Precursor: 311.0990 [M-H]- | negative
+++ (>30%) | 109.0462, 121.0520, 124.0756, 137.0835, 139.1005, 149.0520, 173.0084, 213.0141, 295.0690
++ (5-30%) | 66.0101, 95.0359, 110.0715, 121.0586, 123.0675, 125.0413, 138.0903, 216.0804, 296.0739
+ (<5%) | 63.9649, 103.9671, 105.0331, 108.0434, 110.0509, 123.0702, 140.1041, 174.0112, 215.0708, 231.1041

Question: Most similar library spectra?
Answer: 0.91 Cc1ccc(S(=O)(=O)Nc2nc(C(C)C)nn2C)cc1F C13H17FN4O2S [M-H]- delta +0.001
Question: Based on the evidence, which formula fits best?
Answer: C13H17FN4O2S
Question: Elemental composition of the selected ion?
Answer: C13H16FN4O2S-
Question: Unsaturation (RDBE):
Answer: 7
Question: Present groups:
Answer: sulfonamide, benzene ring, aryl fluoride
Question: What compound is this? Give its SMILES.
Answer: Cc1cc(S(=O)(=O)Nc2nc(C(C)C)nn2C)ccc1F
Question: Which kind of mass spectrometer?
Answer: Bruker timsTOF Pro 2
Question: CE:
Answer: 60 eV
Question: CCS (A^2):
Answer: 171.7
